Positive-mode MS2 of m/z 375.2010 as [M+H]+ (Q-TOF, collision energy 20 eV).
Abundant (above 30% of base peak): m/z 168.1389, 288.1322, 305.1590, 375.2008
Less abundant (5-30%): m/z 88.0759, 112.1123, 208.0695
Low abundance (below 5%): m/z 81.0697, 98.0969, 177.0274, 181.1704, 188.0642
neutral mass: 374.1930
precursor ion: C17H26F3N4O2+
fragments: 305.1590 C13H20F3N4O+, 288.1322 C13H17F3N3O+, 208.0695 C7H9F3N3O+, 168.1389 C10H18NO+, 112.1123 C7H14N+
formula: C17H25F3N4O2
rdbe: 6
groups: amide, pyrazole, trifluoromethyl
smiles: CCCC(=O)NC1CCC(N(C)C(=O)c2cnn(C)c2C(F)(F)F)CC1
